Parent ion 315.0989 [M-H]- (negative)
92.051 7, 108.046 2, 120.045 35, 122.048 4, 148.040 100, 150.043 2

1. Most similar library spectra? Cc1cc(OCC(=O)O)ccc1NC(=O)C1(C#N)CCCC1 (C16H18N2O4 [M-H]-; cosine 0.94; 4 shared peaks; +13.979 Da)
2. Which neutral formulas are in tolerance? C16H16N2O5 (+0.8 ppm), C16H19ClF2O2 (+6.4 ppm), C12H17F5N2S (+9.2 ppm), C19H18ClFO (+10.0 ppm); 61 CHNOPSFCl formulas within 10 ppm
3. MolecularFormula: C16H16N2O5
4. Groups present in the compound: carboxylic acid; amide; benzene ring
5. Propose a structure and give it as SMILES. Cc1cc(OCC(=O)O)ccc1NC(=O)c1cc(C2CC2)no1
6. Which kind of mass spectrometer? Bruker timsTOF Pro 2
7. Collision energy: 40 eV
8. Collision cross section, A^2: 172.3
